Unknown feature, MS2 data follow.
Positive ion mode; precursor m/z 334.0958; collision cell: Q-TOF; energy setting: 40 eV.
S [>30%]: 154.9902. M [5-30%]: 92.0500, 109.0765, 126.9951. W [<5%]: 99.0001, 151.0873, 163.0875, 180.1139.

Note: [M+H]+ assumed; M = 334.0958 - 1.0073 = 333.0885 Da.
Accurate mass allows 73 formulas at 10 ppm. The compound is C16H16ClN3O3 (+1.5 ppm, 10 rings plus double bonds).
Interpreting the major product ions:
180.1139 C9H14N3O+, loss of C7H3ClO2
163.0875 C9H11N2O+, loss of C7H6ClNO2
154.9902 C7H4ClO2+, loss of C9H13N3O
126.9951 C6H4ClO+, loss of C10H13N3O2
109.0765 C6H9N2+, loss of C10H8ClNO3
99.0001 C5H4Cl+, loss of C11H13N3O3
92.0500 C6H6N+, loss of C10H11ClN2O3
For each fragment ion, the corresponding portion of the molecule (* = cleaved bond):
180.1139 *NCCC(=O)NCc1cccnc1
163.0875 *CCC(=O)NCc1cccnc1
154.9902 *C(=O)c1ccc(O)c(Cl)c1
126.9951 *c1ccc(O)c(Cl)c1
Output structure O=C(CCNC(=O)c1ccc(O)c(Cl)c1)NCc1cccnc1, formula C16H16ClN3O3.
